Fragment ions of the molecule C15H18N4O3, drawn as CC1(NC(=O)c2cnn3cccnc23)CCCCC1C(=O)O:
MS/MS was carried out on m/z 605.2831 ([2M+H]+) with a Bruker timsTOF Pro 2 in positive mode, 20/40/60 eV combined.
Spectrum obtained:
146.0359 0.08 <C7H4N3O+>
163.0625 0.18 <C7H7N4O+>
285.1365 0.19 <C15H17N4O2+>
303.1454 1.00 <C15H19N4O3+>
CCS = 236.4
